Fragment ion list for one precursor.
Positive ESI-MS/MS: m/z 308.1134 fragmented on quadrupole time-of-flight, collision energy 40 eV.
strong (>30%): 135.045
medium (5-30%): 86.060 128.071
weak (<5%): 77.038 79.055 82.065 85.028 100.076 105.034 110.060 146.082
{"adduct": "[M+H]+", "formula": "C15H17NO6", "groups": "carboxylic acid, amide, benzene ring, morpholine", "name": "2-{4-[2-(1,3-dioxaindan-5-yl)acetyl]morpholin-2-yl}acetic acid", "smiles": "O=C(O)CC1CN(C(=O)Cc2ccc3c(c2)OCO3)CCO1"}
